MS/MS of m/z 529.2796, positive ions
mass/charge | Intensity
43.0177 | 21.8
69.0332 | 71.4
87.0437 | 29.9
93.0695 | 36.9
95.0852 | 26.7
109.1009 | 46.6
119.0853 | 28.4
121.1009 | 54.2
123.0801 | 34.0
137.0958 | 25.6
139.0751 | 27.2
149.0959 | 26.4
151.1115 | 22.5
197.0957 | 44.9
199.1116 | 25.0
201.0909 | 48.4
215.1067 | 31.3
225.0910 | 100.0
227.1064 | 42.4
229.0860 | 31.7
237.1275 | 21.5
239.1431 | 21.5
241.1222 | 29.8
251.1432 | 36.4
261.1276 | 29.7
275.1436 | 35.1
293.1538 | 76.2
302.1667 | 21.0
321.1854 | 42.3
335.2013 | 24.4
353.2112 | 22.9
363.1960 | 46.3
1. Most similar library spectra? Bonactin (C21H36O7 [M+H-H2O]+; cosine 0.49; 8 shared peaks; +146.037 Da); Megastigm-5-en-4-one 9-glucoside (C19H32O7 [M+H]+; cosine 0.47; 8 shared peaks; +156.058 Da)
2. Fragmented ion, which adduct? [M+H]+
3. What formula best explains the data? C30H40O8
4. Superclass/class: Lipids and lipid-like molecules / Steroids and steroid derivatives
5. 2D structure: CC(CC(=O)CC(C)C1CC(=O)C2(C)C3=C(C(=O)C(O)C12C)C1(C)CCC(=O)C(C)(C)C1CC3=O)C(=O)O
6. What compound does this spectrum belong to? Deacetyl ganoderic acid F
7. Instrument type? Orbitrap ID-X
8. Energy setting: NCE 60
